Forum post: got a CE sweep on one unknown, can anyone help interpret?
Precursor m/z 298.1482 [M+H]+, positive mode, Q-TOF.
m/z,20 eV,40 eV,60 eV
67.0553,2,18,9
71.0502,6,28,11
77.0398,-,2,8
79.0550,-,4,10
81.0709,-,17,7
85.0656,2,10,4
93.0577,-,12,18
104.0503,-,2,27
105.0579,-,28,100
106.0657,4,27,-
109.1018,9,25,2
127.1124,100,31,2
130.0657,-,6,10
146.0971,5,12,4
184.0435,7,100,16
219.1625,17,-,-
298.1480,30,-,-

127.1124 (C8H15O+) dominates at low energy and 105.0579 (C7H7N+) at high energy.
Top-ranked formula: C15H23NO3S. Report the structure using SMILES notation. CS(=O)(=O)c1ccc(NCCCC2CCCCO2)cc1.
